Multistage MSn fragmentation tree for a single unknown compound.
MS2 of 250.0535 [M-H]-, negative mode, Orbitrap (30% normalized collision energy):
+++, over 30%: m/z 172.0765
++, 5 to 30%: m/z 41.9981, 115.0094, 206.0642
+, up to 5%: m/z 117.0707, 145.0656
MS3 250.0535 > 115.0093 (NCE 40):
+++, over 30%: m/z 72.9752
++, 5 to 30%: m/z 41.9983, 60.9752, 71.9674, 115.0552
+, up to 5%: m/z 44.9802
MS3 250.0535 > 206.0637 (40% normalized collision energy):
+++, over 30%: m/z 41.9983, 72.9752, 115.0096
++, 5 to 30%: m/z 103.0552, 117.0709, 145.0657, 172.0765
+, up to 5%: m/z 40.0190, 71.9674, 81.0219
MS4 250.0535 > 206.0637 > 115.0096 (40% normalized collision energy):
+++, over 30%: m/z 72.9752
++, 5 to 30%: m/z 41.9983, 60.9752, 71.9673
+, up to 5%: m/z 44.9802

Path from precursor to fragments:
C12H12NO3S- -(C8H7O2)-> C4H5NOS-
C12H12NO3S- -(CO2)-> C11H12NOS- -(C7H7)-> C4H5NOS-
Formula: C12H13NO3S
Smiles: S1CC(C(=O)O)NC(=O)C1Cc1ccccc1
Name: 6-benzyl-5-oxothiomorpholine-3-carboxylic acid
